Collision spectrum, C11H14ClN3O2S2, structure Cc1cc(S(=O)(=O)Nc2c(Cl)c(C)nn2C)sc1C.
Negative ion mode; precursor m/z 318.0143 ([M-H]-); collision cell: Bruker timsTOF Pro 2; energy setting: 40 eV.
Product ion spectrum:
96.003;0.04
110.019;0.07
111.027;1.00
174.989;0.07
318.014;0.40
